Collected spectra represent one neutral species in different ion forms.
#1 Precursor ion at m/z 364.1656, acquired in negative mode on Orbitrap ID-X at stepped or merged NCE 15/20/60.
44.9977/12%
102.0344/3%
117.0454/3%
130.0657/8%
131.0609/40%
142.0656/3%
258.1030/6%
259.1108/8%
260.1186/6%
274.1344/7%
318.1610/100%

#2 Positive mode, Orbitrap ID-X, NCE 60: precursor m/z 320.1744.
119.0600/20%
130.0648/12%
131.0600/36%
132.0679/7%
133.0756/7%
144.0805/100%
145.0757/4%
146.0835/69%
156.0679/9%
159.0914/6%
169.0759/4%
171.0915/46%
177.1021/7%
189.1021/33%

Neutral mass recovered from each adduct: 319.1674 from 364.1656 as [M+HCOO]-, 319.1671 from 320.1744 as [M+H]+.
{"formula": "C20H21N3O", "fragments": "from the [M+H]+ precursor, 189.1021 C11H13N2O+, 171.0915 C11H11N2+, 146.0835 C9H10N2+, 144.0805 C10H10N+, 131.0600 C8H7N2+", "smiles": "c1cccc2[nH]c(C)c(Cc3nc4ccccc4n3CC(C)O)c12"}
